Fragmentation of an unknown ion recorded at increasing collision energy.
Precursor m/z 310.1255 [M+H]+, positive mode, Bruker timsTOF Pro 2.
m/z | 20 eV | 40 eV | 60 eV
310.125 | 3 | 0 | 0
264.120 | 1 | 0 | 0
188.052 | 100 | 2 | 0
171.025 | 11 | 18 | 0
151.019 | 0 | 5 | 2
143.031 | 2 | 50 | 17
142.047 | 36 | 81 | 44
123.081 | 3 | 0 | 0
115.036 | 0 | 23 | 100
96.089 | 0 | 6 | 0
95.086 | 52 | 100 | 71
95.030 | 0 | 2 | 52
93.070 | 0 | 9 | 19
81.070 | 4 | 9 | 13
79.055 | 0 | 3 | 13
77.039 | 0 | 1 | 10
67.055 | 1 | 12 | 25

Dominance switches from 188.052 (C8H8F2NO2+) to 115.036 (C6H5F2+) across the collision energy range.
Major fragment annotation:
188.052 C8H8F2NO2+; 171.025 C8H5F2O2+; 143.031 C7H5F2O+; 142.047 C7H6F2N+; 115.036 C6H5F2+; 95.086 C7H11+; 95.030 C6H4F+; 93.070 C7H9+
Best-fit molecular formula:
C16H17F2NO3
Structure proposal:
O=C(CC1=CCCCC1)NC(C(=O)O)c1cc(F)ccc1F
Which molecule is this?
2-[2-(cyclohex-1-en-1-yl)acetamido]-2-(2,5-difluorophenyl)acetic acid
